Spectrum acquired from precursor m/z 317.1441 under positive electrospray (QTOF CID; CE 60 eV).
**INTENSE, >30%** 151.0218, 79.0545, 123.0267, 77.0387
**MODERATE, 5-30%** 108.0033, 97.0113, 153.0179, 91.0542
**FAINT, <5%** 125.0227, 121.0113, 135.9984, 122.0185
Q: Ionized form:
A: [M+H]+
Q: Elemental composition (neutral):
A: C16H20N4OS
Q: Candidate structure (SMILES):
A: CSc1ccc(C(=O)N2CCN(c3nccn3C)CC2)cc1
